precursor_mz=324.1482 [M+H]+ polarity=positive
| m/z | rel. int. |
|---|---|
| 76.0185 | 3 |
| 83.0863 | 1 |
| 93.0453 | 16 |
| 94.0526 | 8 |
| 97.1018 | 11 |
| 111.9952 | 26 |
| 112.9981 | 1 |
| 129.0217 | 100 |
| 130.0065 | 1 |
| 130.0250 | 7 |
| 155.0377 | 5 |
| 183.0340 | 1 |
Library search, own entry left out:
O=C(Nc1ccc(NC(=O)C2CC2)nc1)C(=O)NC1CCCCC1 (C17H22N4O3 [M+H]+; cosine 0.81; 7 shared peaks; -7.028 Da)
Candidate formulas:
C13H25NO6S (+2.1 ppm), C16H22ClN3O2 (+2.7 ppm), C12H15F2N9 (-2.9 ppm), C11H19F6N3O (-7.1 ppm); 36 CHNOPSFCl formulas within 10 ppm
What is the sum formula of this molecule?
C16H22ClN3O2
What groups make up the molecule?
amide, pyridine, aryl chloride
Inferred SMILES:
CC(NC(=O)CC1CCCCC1)C(=O)Nc1ncccc1Cl
Which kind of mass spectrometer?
Bruker timsTOF Pro 2
Collision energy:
60 eV
Collision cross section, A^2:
178.3
